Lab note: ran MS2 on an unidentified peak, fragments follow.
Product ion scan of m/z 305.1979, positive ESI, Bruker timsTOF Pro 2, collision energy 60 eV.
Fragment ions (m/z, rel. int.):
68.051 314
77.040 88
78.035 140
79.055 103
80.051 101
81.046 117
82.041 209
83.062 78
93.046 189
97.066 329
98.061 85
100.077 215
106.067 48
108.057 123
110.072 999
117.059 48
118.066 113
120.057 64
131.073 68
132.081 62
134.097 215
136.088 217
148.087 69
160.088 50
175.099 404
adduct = [M+H]+
neutral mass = 304.1899
fragments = 175.099 C9H11N4+; 136.088 C7H10N3+; 110.072 C5H8N3+; 97.066 C6H9O+; 68.051 C4H6N+
formula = C16H24N4O2
smiles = COC1CC(c2nc(C3CC3)n[nH]2)N(CC2=CCCOC2)C1
name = 3-cyclopropyl-5-[(2S,4R)-1-[(5,6-dihydro-2H-pyran-3-yl)methyl]-4-methoxypyrrolidin-2-yl]-1H-1,2,4-triazole
